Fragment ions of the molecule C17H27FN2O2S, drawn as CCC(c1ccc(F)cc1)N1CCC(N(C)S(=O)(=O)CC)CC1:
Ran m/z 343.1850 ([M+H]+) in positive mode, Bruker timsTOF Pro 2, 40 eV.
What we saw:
84.0808 8 <C5H10N+> | 109.0453 100 <C7H6F+> | 137.0767 12 <C9H10F+> | 162.1034 3
Collision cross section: 176.6
